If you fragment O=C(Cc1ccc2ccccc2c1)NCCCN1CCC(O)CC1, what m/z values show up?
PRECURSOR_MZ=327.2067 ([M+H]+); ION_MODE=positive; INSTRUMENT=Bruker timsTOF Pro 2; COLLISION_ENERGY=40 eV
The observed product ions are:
114.0920:2 "C6H12NO+"
141.0704:100 "C11H9+"
142.1229:4 "C8H16NO+"
169.0651:4 "C12H9O+"
170.0966:13 "C12H12N+"
226.1232:85 "C15H16NO+"
Ion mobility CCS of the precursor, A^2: 180.9
